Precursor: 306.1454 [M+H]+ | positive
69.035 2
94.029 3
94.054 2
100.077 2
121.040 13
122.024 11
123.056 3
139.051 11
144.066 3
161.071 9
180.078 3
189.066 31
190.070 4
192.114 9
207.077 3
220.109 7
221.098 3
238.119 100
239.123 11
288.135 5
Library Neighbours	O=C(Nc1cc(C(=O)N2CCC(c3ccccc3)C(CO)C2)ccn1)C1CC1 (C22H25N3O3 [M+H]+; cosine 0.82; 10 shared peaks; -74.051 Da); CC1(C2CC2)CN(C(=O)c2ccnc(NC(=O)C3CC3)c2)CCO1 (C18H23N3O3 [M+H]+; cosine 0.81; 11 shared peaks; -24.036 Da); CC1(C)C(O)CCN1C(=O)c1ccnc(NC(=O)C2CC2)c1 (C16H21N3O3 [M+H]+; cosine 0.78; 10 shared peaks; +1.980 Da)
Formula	C15H19N3O4
Fragments	238.119 C11H16N3O3+, 189.066 C10H9N2O2+, 121.040 C6H5N2O+
Smiles	O=C(Nc1cc(C(=O)N2CC(O)CC2CO)ccn1)C1CC1
Instrument	Bruker timsTOF Pro 2
Collision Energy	40 eV
Ccs	177.6
